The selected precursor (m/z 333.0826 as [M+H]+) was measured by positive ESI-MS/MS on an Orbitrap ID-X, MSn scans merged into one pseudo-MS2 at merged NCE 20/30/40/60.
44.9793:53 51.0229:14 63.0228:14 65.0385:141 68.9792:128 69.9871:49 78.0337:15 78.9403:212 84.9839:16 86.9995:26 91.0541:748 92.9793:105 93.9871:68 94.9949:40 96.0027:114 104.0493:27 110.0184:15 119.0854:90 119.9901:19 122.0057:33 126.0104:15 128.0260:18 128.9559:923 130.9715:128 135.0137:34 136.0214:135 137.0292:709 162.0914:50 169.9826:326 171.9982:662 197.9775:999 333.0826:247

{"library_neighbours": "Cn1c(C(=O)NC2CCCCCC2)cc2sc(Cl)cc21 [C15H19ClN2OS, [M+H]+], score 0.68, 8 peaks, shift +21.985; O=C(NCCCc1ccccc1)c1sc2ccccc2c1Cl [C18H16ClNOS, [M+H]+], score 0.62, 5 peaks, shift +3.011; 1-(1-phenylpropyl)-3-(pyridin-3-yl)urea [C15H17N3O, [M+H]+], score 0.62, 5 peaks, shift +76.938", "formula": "C17H17ClN2OS", "smiles": "CC(CNC(=O)c1cc2sc(Cl)cc2n1C)c1ccccc1"}
